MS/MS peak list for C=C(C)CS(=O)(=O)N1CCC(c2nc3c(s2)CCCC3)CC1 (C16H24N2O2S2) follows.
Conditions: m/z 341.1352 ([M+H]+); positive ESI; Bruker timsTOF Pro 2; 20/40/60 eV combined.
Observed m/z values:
['82.0656','0.038' [C5H8N+]; '112.0218','0.118' [C5H6NS+]; '140.0530','0.232' [C7H10NS+]; '153.0609','0.022' [C8H11NS+]; '166.0686','0.176' [C9H12NS+]; '172.0252','0.101'; '179.0766','0.039' [C10H13NS+]; '180.0839','0.029' [C10H14NS+]; '192.0843','0.025' [C11H14NS+]; '221.1112','0.054' [C12H17N2S+]; '277.1737','0.021'; '341.1365','1.000' [C16H25N2O2S2+]]
